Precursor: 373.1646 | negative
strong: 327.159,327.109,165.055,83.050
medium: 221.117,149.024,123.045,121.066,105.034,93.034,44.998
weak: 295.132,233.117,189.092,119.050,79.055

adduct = [M+HCOO]-
neutral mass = 328.1675
formula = C20H24O4
neutral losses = CH2O2 (formic acid from the adduct) to 327.159
class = Phenylpropanoids and polyketides > Diarylheptanoids > Linear diarylheptanoids
groups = ketone; phenol; methoxy; benzene ring
smiles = COC(CCc1ccc(O)cc1)CC(=O)CCc1ccc(O)cc1
instrument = Orbitrap ID-X
collision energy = merged NCE 15/20/60
